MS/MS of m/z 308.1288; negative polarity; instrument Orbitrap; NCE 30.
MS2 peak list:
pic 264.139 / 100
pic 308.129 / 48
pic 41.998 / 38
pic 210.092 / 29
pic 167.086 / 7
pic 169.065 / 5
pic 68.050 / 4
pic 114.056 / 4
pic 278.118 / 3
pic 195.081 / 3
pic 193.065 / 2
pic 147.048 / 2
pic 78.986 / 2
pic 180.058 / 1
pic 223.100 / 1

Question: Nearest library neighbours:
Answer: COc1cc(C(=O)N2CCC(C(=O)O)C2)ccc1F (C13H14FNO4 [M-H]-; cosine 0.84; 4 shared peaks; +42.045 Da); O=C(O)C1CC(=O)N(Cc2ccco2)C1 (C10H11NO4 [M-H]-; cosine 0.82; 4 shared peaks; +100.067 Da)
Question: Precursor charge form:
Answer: [M-H]-
Question: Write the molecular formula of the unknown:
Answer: C19H19NO3
Question: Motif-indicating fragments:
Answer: 41.998 = cyanate
Question: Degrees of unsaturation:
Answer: 11
Question: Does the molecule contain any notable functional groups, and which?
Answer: carboxylic acid; amide; benzene ring; pyrrolidine
Question: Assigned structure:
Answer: O=C(O)C1CCN(C(=O)C2CC2c2ccc3ccccc3c2)C1
